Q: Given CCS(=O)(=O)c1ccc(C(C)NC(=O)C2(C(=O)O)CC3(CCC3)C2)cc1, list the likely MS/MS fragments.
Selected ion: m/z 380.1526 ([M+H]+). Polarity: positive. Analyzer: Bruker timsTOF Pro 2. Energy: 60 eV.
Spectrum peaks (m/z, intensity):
Mz <- c(67.0550, 77.0393, 79.0551, 84.0812, 91.0548, 93.0706, 95.0863, 103.0548, 110.0966, 121.0653, 151.0214)
RelativeIntensity <- c(0.04, 0.55, 0.02, 0.04, 0.48, 0.45, 0.10, 0.53, 0.02, 1.00, 0.03)
annotation <- c("C5H7+", "C6H5+", "C6H7+", NA, "C7H7+", "C7H9+", "C7H11+", "C8H7+", "C7H12N+", "C8H9O+", "C8H7OS+")
Collision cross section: 195.1
